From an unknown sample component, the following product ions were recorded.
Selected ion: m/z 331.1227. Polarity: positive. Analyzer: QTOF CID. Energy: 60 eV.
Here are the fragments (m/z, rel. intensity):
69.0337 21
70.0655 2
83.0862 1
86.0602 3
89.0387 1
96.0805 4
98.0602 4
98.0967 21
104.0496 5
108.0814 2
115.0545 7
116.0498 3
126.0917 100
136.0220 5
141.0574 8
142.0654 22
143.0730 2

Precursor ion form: [M+H]+
Molecular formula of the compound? C16H18N4O2S
Connectivity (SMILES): CCC(C(=O)Nc1nc(-c2ccccc2)ns1)N1CCCC1=O
